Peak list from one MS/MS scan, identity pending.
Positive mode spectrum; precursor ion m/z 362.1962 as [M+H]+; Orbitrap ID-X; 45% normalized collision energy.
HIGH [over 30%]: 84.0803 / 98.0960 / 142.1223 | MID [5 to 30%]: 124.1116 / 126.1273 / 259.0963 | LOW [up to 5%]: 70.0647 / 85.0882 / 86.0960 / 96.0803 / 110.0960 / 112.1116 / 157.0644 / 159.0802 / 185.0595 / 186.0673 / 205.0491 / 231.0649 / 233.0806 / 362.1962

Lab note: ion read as [M+H]+, so M = 362.1962 - 1.0073 = 361.1889 Da.
Tolerance 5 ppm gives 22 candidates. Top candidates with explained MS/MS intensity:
C20H27NO5 0.0 ppm, 100%
C13H27N7O3S -1.9 ppm, 97%
C15H28ClN5O3 +2.4 ppm, 98%
Fragment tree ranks C20H27NO5 first (0.0 ppm, RDBE 8).
Given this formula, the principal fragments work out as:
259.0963 C15H15O4+, loss of C5H13NO
233.0806 C13H13O4+, loss of C7H15NO
231.0649 C13H11O4+, loss of C7H17NO
142.1223 C8H16NO+, loss of C12H12O4
126.1273 C8H16N+, loss of C12H12O5
124.1116 C8H14N+, loss of C12H14O5
112.1116 C7H14N+, loss of C13H14O5
98.0960 C6H12N+, loss of C14H16O5
84.0803 C5H10N+, loss of C15H18O5; tetrahydropyridinium (piperidine type)
Assign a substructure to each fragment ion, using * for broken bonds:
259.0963 *CC(*)COc1cccc2oc(C(=O)OCC)c(C)c12
233.0806 *COc1cccc2oc(C(=O)OCC)c(C)c12
231.0649 *COc1cccc2oc(C(=O)OCC)c(C)c12
142.1223 *CC(O)CN1CCCCC1
It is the C20H27NO5 compound drawn as CCOC(=O)c1oc2cccc(OCC(O)CN3CCCCC3)c2c1C.
